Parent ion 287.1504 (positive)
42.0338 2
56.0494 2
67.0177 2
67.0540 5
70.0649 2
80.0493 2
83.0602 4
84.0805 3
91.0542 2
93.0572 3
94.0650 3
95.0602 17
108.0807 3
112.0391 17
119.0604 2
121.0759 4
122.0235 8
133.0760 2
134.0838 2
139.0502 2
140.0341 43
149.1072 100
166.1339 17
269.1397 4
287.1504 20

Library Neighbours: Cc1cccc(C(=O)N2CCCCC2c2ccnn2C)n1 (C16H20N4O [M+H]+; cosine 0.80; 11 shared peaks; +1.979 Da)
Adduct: [M+H]+
Formula: C15H18N4O2
Diagnostic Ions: 84.0805 = tetrahydropyridinium (piperidine type)
Groups: amide, pyridine, piperidine, pyrazole
Smiles: c1ccc(C(=O)N2CCCCC2c2ccnn2C)c(=O)[nH]1
Name: 3-[2-(1-methyl-1H-pyrazol-5-yl)piperidine-1-carbonyl]pyridin-2-ol
Instrument: Orbitrap ID-X, MSn scans merged into one pseudo-MS2
Collision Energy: NCE 20/30/40/60 merged
